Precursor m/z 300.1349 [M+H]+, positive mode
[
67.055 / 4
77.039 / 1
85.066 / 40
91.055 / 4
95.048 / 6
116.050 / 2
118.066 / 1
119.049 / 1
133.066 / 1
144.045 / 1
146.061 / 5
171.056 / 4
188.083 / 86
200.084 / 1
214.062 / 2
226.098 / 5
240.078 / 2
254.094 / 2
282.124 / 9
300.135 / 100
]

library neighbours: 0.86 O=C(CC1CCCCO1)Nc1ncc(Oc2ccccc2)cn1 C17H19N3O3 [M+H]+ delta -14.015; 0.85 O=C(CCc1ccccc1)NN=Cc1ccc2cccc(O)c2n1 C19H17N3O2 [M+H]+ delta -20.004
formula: C16H17N3O3
fragments: 282.124 C16H16N3O2+, 188.083 C10H10N3O+, 85.066 C5H9O+
neutral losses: H2O (water) to 282.124
rdbe: 10
groups: amide; benzene ring; pyrimidine
smiles: O=C(Nc1ncc(Oc2ccccc2)cn1)C1CCCCO1
instrument: Bruker timsTOF Pro 2
collision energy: stepped 20/40/60 eV
ccs: 173.6
